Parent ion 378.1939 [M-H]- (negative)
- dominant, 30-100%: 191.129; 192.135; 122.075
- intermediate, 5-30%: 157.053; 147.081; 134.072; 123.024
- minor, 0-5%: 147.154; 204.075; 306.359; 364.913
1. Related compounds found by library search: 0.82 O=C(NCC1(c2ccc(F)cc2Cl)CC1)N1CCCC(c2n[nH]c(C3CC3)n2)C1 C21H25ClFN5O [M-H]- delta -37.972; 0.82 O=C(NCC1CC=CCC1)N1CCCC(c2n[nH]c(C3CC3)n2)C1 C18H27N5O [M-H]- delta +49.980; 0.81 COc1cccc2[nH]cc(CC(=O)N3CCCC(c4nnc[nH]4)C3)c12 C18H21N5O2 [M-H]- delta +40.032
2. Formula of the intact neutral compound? C21H25N5O2
3. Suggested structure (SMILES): COc1ccc2[nH]cc(CC(=O)N3CCCC(c4n[nH]c(C5CC5)n4)C3)c2c1
4. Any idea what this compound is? 1-[3-(5-cyclopropyl-1H-1,2,4-triazol-3-yl)piperidin-1-yl]-2-(5-methoxy-1H-indol-3-yl)ethan-1-one
5. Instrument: Bruker timsTOF Pro 2
6. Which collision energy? 60 eV
7. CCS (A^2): 212.8
